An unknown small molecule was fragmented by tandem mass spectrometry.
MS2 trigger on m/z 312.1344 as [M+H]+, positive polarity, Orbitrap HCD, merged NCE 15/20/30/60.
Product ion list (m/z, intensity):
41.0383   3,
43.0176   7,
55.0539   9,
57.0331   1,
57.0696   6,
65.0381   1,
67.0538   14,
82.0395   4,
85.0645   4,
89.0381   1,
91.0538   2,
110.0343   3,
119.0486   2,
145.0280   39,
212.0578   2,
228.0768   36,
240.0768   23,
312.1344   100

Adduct [M+H]+ -> M = 312.1344 - 1.0073 = 311.1271 Da
With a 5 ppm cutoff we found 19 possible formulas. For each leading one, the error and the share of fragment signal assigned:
C17H17N3O3 +0.4 ppm, 100%
C12H18ClN7O +3.2 ppm, 100%
C11H18N7O2P +3.7 ppm, 100%
Parsimony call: C17H17N3O3 (+0.4 ppm, RDBE 11) beats C12H18ClN7O, which covers the fragments equally but needs more heteroatom kinds.
MS2 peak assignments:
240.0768 C13H10N3O2+, loss of C4H8O
228.0768 C12H10N3O2+, loss of C5H8O
145.0280 C9H5O2+, loss of C8H13N3O
85.0645 C5H9O+, loss of C12H9N3O2
82.0395 C3H4N3+, loss of C14H14O3
67.0538 C5H7+, loss of C12H11N3O3
57.0696 C4H9+, loss of C13H9N3O3; butyl cation
55.0539 C4H7+, loss of C13H11N3O3
43.0176 C2H3O+, loss of C15H15N3O2
Proposed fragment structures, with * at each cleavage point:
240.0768 *C(*)n1cc(NC(=O)c2cc3ccccc3o2)cn1
228.0768 *n1cc(NC(=O)c2cc3ccccc3o2)cn1
145.0280 *C(=O)c1cc2ccccc2o1
85.0645 *C1CCOCC1
Result: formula C17H17N3O3, SMILES c1c(NC(=O)c2cc3ccccc3o2)cnn1C1CCOCC1
